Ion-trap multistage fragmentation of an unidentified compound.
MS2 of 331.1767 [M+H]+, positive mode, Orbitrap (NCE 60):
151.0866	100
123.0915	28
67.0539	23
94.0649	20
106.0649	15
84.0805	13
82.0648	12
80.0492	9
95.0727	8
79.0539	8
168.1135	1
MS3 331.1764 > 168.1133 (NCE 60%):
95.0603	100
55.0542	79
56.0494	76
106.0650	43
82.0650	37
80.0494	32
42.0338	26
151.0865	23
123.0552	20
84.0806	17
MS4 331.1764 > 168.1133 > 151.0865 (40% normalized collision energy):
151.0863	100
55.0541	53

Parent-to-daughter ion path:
C17H23N4O3+ -(C9H9NO2)-> C8H14N3O+ -(H3N)-> C8H11N2O+
formula: C17H22N4O3
smiles: COc1ccc(C)cc1NC(=O)N1CCC(c2cc(N)on2)CC1
name: 4-(5-AMINO-1,2-OXAZOL-3-YL)-N-(2-METHOXY-5-METHYLPHENYL)PIPERIDINE-1-CARBOXAMIDE
